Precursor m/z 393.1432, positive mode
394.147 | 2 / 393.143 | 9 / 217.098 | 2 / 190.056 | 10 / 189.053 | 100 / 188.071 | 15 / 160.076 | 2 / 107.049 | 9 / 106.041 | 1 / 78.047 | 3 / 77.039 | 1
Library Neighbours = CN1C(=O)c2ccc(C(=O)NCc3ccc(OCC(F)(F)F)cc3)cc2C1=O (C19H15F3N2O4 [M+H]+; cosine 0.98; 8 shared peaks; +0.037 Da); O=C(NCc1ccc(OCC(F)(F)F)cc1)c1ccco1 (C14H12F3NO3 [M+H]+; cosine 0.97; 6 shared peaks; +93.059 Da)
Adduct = [M+H]+
Candidate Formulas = C17H29ClN2O2S2 (+0.1 ppm), C20H19F3N2O3 (+2.9 ppm), C23H18F2N2O2 (+5.8 ppm), C18H19ClF2N6 (+8.0 ppm), C11H21N8O6P (+9.6 ppm); 147 CHNOPSFCl formulas within 10 ppm
Formula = C20H19F3N2O3
Precursor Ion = C20H20F3N2O3+
Diagnostic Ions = 107.049 = hydroxybenzyl
Groups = amide, lactam, benzene ring, trifluoromethyl
Smiles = O=C(NCc1ccc(OCC(F)(F)F)cc1)c1cccc(N2CCCC2=O)c1
Instrument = Bruker timsTOF Pro 2
Collision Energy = stepped 20/40/60 eV
Ccs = 199.0
